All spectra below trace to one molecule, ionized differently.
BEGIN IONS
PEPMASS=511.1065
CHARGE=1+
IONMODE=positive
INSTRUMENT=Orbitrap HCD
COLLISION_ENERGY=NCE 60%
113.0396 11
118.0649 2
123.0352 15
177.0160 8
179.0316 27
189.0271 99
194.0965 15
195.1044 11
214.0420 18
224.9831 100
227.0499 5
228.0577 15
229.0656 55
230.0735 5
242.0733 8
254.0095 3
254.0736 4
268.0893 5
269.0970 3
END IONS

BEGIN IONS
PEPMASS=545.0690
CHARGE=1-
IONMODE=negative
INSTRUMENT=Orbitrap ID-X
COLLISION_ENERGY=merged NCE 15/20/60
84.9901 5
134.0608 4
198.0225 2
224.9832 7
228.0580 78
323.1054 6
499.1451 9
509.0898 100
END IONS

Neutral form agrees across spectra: 510.0992 from 511.1065 as [M+H]+; 510.0996 from 545.0690 as [M+Cl]-.
Neutral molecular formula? C24H22ClF3N2O3S. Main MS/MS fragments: from the [M+H]+ precursor, 242.0733 C15H13ClN+, 228.0577 C14H11ClN+, 224.9831 C7H4F3O3S+, 214.0420 C13H9ClN+, 194.0965 C14H12N+. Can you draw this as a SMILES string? O=S(=O)(NCCCN1c2ccccc2CCc2ccc(Cl)cc21)c1ccc(OC(F)(F)F)cc1. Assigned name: RTC-5.
